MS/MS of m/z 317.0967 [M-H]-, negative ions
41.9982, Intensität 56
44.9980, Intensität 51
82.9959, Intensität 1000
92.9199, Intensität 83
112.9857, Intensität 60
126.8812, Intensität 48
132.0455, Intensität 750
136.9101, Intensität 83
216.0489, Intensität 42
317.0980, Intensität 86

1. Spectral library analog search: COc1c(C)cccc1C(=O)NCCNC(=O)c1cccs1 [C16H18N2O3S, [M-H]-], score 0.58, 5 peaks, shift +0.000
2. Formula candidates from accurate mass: C16H18N2O3S (+0.5 ppm), C24H14O (-1.5 ppm), C13H19FN2O4S (-3.1 ppm), C11H19ClN6OS (+3.2 ppm), C17H11FN6 (+3.3 ppm); 33 CHNOPSFCl formulas within 5 ppm
3. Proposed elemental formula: C16H18N2O3S
4. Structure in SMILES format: c1sccc1C(=O)Nc1ccc(CC(=O)NCCOC)cc1
5. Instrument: Orbitrap ID-X
6. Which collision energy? NCE 45
